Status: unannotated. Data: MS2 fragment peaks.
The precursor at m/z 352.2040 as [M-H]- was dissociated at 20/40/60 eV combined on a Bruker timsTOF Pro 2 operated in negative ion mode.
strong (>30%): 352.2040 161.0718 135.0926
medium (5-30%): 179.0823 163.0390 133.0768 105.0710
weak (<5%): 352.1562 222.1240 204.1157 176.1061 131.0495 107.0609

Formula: C21H27N3O2
Smiles: c1(CCC2CN(C(=O)Cc3n[nH]c4c3CCCC4)CCO2)ccccc1
